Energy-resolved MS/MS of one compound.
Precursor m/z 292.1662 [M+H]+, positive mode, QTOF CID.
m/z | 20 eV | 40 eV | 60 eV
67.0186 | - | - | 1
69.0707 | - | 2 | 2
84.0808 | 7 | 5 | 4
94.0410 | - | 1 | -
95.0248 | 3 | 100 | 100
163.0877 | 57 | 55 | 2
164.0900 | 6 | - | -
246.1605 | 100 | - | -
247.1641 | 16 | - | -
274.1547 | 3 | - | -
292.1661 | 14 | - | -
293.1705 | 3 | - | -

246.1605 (C14H20N3O+) rules the low-energy spectrum, and 95.0248 (C4H3N2O+) rules the high-energy one.
Formula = C15H21N3O3
Smiles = OC(=O)C1(NC(=O)c2ccn(C3CCCC3)n2)CCCC1
Name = 1-(1-cyclopentyl-1H-pyrazole-3-amido)cyclopentane-1-carboxylic acid
